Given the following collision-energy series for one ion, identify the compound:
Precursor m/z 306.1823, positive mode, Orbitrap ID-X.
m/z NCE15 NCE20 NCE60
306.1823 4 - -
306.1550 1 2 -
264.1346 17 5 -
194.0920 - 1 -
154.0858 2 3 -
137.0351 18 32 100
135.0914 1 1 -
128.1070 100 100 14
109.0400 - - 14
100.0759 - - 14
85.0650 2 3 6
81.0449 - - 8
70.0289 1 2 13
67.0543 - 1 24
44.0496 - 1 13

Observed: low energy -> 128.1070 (C7H14NO+) base peak; high energy -> 137.0351 (C6H5N2O2+) base peak.
{"adduct": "[M+H]+", "fragments": "264.1346 C13H18N3O3+, 137.0351 C6H5N2O2+, 128.1070 C7H14NO+, 109.0400 C5H5N2O+, 100.0759 C5H10NO+, 70.0289 C3H4NO+, 67.0543 C5H7+, 44.0496 C2H6N+", "formula": "C16H23N3O3", "smiles": "CC(C)Oc1ncccc1NC(=O)N1CCOCC2(CC2)C1"}
